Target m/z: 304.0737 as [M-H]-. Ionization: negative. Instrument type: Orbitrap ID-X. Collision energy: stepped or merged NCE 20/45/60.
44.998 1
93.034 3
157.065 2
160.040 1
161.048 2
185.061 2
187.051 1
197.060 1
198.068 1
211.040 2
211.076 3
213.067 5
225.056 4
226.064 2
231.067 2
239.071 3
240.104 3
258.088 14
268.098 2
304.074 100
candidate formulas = C10H17ClN5O2P (+0.5 ppm), C8H20ClN3O5S (-0.8 ppm), C16H16ClNO3 (-2.9 ppm), C9H15F4N3O2S (-3.7 ppm), C8H18Cl2FN5O2 (-3.9 ppm); 25 CHNOPSFCl formulas within 5 ppm
formula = C16H16ClNO3
fragments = 239.071 C15H11O3-; 225.056 C14H9O3-; 211.076 C14H11O2-; 93.034 C6H5O-
class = Organoheterocyclic compounds / Benzazepines
smiles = Oc1ccc(C2CNCCc3c2cc(O)c(O)c3Cl)cc1
name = fenoldopam
